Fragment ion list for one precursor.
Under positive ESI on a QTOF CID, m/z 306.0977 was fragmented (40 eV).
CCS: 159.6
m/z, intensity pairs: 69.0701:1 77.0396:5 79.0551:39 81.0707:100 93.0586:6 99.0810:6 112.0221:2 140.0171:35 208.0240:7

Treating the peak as [M+H]+ leaves a neutral of 306.0977 - 1.0073 = 305.0904 Da.
formula_candidates=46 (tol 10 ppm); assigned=C13H17F2NO3S; error=+2.3 ppm; rdbe=5
Reading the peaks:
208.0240 C7H8F2NO2S+, loss of C6H10O
99.0810 C6H11O+, loss of C7H7F2NO2S
81.0707 C6H9+, loss of C7H9F2NO3S
These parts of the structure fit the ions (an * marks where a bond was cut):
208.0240 *Nc1ccccc1S(=O)(=O)C(F)F
99.0810 *C1CCCOCC1
All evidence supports C13H17F2NO3S with the connectivity O=S(=O)(c1ccccc1NC1CCCOCC1)C(F)F.
Some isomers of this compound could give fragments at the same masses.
